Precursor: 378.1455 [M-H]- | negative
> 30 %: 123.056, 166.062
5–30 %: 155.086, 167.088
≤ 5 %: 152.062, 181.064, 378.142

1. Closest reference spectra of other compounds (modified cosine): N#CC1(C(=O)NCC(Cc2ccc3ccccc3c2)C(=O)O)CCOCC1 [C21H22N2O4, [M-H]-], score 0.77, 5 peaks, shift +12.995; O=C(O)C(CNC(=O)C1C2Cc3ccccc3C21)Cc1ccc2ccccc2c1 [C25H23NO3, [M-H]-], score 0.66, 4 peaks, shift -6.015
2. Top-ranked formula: C21H21N3O4
3. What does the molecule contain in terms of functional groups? carboxylic acid, amide, benzene ring
4. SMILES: CCn1nc(C(=O)NCC(Cc2ccc3ccccc3c2)C(=O)O)ccc1=O
5. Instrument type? Bruker timsTOF Pro 2
6. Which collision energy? 40 eV
7. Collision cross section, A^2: 191.4
